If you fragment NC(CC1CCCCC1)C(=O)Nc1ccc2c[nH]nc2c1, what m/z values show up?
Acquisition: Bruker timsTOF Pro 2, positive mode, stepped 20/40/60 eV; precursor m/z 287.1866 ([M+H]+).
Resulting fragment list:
80.0500 <4.3>; 83.0862 <13.6>; 90.0344 <2.3>; 107.0608 <8.4>; 109.1018 <3.2>; 117.0453 <5.9>; 126.1281 <86.4>; 134.0717 <100.0>; 242.1651 <2.4>; 287.1870 <14.9>
Ion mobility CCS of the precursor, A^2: 183.2
